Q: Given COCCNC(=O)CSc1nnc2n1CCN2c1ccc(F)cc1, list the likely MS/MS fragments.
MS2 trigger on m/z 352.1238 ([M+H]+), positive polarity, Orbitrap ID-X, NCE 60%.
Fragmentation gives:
major, over 30%: 207.0388 166.0121
moderate, 5 to 30%: 277.0561 249.0607 236.0531 205.0886 187.0667 180.0278 179.0074 136.0556 116.0163 59.0490 56.0493 45.0334
minor, up to 5%: 174.0590 44.0494
